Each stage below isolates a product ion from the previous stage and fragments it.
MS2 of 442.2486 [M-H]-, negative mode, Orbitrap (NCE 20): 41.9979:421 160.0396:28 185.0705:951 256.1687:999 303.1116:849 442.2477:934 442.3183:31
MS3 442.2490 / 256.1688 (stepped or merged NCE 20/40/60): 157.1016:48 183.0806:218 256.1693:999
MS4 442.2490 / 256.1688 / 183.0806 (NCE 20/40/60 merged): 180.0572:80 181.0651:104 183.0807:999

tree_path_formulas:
C28H32N3O2-, minus C11H10N2O gives C17H22NO-, minus C4H11N gives C13H11O-
1. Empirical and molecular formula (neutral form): C28H33N3O2
2. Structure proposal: CCCCN1C(=O)c2ccccc2C(C(=O)NCCc2c[nH]c3ccccc23)C12CCCC2
3. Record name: EiM08-30567
